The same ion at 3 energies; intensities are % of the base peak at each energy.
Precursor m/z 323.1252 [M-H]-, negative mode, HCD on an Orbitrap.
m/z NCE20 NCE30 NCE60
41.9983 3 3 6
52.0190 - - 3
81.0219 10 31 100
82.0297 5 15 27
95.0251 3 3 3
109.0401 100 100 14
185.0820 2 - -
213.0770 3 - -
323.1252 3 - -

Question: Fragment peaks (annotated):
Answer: 109.0401 C5H5N2O-
Question: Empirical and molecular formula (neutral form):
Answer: C16H16N6O2
Question: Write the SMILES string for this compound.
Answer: Cn1nccc1-c1cncc(CNC(=O)Cn2ncccc2=O)c1
